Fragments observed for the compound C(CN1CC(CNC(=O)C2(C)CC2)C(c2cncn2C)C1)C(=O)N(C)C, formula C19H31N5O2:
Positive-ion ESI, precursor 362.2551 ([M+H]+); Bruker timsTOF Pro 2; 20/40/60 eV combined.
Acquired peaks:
83.0517:5[C5H7O+] 95.0611:17[C5H7N2+] 133.0772:8[C8H9N2+] 135.0929:7[C8H11N2+] 147.0929:9[C9H11N2+] 164.1194:4[C9H14N3+] 176.1194:20[C10H14N3+] 246.1609:4[C14H20N3O+] 275.1876:59[C15H23N4O+] 362.2557:100[C19H32N5O2+]
